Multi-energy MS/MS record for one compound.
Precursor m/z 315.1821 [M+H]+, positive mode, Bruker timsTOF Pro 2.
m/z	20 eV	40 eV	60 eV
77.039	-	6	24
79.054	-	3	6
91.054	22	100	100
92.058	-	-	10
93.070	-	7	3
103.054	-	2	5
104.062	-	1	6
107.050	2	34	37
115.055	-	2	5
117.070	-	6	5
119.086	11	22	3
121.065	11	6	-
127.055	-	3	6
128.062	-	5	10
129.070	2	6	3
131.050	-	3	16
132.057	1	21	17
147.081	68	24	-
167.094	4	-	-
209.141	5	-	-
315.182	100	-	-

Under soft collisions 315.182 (C17H23N4O2+) leads; under hard collisions 91.054 (C7H7+) leads.
1. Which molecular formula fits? C17H22N4O2
2. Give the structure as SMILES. COC1CN(Cc2ccccc2OC2CC2)CC1c1c[nH]nn1
3. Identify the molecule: 4-[(3S,4S)-1-[(2-cyclopropoxyphenyl)methyl]-4-methoxypyrrolidin-3-yl]-1H-1,2,3-triazole
